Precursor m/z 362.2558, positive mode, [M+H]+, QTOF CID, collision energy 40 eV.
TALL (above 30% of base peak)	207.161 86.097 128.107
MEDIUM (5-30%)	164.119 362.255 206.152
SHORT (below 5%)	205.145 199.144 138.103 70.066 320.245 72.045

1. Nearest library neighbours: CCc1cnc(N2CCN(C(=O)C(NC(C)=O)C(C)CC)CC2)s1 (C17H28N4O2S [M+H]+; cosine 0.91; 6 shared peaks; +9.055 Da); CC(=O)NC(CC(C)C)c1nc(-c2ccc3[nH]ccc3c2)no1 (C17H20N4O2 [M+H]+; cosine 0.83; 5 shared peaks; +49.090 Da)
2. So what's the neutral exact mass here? 361.2478
3. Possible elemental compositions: C19H31N5O2 (+2.1 ppm), C19H39NOS2 (+3.4 ppm), C17H30F3N5 (+8.8 ppm); 14 CHNOPSFCl formulas within 10 ppm
4. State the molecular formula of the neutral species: C19H31N5O2
5. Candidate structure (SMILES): CCC(C)C(NC(C)=O)C(=O)N1CCn2c(C3CCCC3)nnc2C1C
